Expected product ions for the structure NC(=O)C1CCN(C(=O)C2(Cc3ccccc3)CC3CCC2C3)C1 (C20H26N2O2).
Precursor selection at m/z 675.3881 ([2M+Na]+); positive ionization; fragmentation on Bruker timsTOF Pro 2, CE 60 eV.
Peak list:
158.098 19
177.104 3
185.132 9
349.189 100
Ion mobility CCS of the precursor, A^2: 248.7
